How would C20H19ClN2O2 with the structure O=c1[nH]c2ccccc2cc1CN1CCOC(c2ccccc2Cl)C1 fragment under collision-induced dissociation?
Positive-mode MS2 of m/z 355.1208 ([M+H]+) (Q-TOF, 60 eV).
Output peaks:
77.039 5
103.055 17
115.055 11
128.050 10
130.066 100
156.045 2
158.061 31
